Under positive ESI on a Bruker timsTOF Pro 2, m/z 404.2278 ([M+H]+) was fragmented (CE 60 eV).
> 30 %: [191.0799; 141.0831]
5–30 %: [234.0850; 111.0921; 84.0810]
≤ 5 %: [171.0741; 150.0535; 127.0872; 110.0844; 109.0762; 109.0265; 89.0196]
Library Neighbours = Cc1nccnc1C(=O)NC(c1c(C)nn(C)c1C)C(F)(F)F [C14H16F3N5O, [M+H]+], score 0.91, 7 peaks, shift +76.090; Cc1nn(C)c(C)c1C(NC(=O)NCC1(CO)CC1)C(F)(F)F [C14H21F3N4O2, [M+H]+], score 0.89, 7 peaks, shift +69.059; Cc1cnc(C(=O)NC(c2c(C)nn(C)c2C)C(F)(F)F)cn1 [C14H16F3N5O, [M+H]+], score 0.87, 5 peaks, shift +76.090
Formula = C18H28F3N5O2
Diagnostic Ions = 84.0810 = tetrahydropyridinium (piperidine type)
Smiles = Cc1nn(C)c(C)c1C(NC(=O)NC1CCN(C(=O)C(C)C)CC1)C(F)(F)F
Name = 1-[1-(2-methylpropanoyl)piperidin-4-yl]-3-[2,2,2-trifluoro-1-(1,3,5-trimethyl-1H-pyrazol-4-yl)ethyl]urea
